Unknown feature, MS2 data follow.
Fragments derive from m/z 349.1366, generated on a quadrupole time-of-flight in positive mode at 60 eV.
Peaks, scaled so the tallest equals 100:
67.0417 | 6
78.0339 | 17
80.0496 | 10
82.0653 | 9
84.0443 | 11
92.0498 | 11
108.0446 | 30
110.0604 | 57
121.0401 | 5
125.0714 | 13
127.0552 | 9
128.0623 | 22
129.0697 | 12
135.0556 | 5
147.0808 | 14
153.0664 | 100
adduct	[M+H]+
formula	C18H18F2N2O3
smiles	Cn1ccc(C(=O)NC2CCCc3cc(OC(F)F)ccc32)cc1=O
